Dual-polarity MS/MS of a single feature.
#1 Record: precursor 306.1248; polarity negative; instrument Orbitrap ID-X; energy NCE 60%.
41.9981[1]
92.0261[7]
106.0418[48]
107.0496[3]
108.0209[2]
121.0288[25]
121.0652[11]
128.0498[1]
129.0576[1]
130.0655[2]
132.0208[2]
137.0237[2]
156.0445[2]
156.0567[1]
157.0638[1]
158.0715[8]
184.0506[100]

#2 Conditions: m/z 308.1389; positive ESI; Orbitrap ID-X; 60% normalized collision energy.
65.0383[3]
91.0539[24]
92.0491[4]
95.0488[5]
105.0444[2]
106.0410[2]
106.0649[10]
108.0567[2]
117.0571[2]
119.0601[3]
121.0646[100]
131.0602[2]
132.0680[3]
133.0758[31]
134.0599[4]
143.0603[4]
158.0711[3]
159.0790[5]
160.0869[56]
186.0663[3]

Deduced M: 307.1321 from 306.1248 as [M-H]-, 307.1316 from 308.1389 as [M+H]+.
Q: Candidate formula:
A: C18H17N3O2
Q: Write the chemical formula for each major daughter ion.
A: from the [M+H]+ precursor, 160.0869 C9H10N3+, 159.0790 C9H9N3+, 121.0646 C8H9O+, 106.0649 C7H8N+, 91.0539 C7H7+
Q: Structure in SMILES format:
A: COc1cccc(CC(=O)Nc2ccc(-c3ccn[nH]3)cc2)c1
